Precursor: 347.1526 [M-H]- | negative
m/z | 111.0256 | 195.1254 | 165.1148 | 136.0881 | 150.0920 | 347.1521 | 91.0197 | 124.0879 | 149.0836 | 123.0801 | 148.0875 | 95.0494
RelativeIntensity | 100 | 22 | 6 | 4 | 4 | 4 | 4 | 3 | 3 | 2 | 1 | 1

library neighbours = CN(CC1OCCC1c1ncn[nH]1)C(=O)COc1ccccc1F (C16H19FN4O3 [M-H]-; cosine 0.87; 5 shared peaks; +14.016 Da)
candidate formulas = C17H21FN4O3 (+0.3 ppm), C10H27ClFN6O2P (-2.0 ppm), C14H25ClF4N2O (+2.1 ppm), C14H22F2N4O4 (-3.0 ppm), C13H25FN6S2 (+9.4 ppm); 58 CHNOPSFCl formulas within 10 ppm
formula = C17H21FN4O3
fragments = 195.1254 C9H15N4O-, 165.1148 C8H13N4-, 150.0920 C9H12NO-, 136.0881 C7H10N3-, 111.0256 C6H4FO-
smiles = CCCc1n[nH]c(C2CN(C(=O)COc3ccccc3F)CCO2)n1
instrument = Bruker timsTOF Pro 2
collision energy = 20/40/60 eV combined
ccs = 181.3
